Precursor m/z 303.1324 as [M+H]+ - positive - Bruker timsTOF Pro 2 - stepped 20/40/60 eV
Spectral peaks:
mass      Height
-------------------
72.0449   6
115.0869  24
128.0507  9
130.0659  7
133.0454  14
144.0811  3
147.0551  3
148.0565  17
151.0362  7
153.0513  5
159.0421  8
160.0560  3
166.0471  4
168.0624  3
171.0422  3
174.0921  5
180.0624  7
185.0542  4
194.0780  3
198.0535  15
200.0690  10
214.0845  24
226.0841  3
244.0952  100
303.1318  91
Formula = C14H17F3N2O2
Smiles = CNC(=O)CN1CCOC(c2ccccc2C(F)(F)F)C1
Name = N-methyl-2-{2-[2-(trifluoromethyl)phenyl]morpholin-4-yl}acetamide
